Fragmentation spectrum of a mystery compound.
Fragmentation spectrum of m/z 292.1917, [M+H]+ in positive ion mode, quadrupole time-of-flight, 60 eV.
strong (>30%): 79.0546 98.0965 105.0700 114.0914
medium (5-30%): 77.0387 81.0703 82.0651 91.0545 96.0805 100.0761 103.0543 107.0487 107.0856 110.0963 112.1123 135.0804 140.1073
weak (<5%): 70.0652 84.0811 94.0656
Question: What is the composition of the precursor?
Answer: C17H26NO3+
Question: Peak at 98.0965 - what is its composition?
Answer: C6H12N+
Question: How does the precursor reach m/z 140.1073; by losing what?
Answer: C9H12O2
Question: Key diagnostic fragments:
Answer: 77.0387 = phenyl
Question: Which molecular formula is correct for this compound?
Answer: C17H25NO3
Question: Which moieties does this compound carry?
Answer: amide, alcohol, benzene ring, piperidine
Question: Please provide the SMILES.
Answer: Cc1ccc(OCC(=O)N2CC(C)CC(CO)C2)cc1C
